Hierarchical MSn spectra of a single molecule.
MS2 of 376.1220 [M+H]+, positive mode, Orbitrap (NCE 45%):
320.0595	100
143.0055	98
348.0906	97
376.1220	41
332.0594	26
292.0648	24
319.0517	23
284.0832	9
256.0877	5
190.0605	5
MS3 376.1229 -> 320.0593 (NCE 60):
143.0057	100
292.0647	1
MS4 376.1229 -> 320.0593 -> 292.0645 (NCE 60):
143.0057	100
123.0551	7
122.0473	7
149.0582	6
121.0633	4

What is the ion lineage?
C19H20ClFN3O2+ -(C4H8)-> C15H12ClFN3O2+ -(CO)-> C14H12ClFN3O+
1. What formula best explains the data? C19H19ClFN3O2
2. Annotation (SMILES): CCOc1cc2ncnc(NCc3c(F)cccc3Cl)c2cc1OCC
